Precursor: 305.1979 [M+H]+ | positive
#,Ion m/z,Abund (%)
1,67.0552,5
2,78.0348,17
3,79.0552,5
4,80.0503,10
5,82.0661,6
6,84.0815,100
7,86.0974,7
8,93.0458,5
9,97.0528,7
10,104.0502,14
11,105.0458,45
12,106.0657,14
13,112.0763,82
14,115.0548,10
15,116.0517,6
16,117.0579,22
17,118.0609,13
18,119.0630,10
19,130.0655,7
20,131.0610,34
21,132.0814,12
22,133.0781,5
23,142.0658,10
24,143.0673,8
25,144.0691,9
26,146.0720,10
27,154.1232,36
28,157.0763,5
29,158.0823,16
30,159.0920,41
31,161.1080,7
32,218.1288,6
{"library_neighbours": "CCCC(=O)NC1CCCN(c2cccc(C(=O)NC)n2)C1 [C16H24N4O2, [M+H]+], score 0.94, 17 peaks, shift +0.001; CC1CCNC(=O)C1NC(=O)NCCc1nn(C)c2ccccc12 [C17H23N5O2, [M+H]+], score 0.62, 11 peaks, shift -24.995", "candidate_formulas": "C16H24N4O2 (+2.3 ppm), C15H29ClN2O2 (-3.7 ppm), C16H32OS2 (+3.8 ppm), C13H28N4O2S (-8.8 ppm), C11H22F2N8 (-9.6 ppm); 12 CHNOPSFCl formulas within 10 ppm", "formula": "C16H24N4O2", "fragments": "159.0920 C10H11N2+, 154.1232 C9H16NO+, 131.0610 C8H7N2+, 117.0579 C8H7N+, 112.0763 C6H10NO+, 105.0458 C6H5N2+, 84.0815 C5H10N+, 78.0348 C5H4N+", "groups": "amide, pyridine, piperidine", "smiles": "c1ccc(N2CCCC(NC(=O)C(C)C)C2)nc1C(=O)NC", "instrument": "Bruker timsTOF Pro 2", "collision_energy": "60 eV", "ccs": "173.8"}
